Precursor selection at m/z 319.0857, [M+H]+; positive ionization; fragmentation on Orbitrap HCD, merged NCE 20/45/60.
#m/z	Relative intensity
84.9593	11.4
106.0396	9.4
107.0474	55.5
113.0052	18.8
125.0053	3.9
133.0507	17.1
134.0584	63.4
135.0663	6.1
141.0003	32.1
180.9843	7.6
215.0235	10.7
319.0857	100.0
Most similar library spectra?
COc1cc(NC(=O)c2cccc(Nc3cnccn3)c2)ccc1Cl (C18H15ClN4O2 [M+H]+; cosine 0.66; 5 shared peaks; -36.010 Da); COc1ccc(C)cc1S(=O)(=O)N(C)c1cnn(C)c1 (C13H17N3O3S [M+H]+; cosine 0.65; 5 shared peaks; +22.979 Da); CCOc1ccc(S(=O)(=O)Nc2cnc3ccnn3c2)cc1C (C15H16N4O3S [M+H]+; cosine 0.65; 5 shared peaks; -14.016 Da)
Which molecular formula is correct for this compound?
C14H14N4O3S
Note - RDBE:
10
Annotated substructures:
sulfonamide, benzene ring, pyrazole, pyrimidine
Which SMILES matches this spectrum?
CCOc1ccccc1S(=O)(=O)Nc1cnc2ccnn2c1
